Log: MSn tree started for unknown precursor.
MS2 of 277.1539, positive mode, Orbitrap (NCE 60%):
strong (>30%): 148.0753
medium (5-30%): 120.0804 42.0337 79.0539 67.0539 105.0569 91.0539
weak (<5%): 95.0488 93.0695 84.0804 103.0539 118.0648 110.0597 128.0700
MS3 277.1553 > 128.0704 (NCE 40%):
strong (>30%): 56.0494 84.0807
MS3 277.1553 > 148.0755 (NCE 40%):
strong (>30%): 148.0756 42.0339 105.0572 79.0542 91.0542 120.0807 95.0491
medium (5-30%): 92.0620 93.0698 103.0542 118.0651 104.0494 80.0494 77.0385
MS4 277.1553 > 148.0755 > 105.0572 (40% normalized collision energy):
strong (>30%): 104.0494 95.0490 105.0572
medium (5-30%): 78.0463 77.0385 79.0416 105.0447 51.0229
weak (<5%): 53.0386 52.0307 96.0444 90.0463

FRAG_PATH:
C15H21N2O3+ -(C9H11NO)-> C6H10NO2+
C15H21N2O3+ -(C6H11NO2)-> C9H10NO+ -(C2H3O)-> C7H7N+
1. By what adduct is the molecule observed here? [M+H]+
2. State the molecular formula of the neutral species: C15H20N2O3
3. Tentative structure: CN(C)c1ccc(C(=O)N2CCC(C(=O)O)CC2)cc1
